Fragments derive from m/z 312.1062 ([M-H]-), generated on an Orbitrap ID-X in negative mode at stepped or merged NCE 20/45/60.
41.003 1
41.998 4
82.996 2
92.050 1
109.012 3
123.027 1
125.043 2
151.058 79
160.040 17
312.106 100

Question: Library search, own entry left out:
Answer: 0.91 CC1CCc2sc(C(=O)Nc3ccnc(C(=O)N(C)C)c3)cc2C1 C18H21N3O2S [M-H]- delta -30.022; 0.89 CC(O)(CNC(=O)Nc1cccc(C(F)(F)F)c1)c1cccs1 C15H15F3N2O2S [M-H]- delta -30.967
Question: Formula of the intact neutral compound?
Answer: C18H19NO2S
Question: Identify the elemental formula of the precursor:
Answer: C18H18NO2S-
Question: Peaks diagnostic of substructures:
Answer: 41.998 = cyanate
Question: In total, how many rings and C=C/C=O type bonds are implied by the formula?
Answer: 10
Question: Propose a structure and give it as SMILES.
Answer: C1CC(C)Cc2scc(C(=O)Nc3cccc(C(C)=O)c3)c21
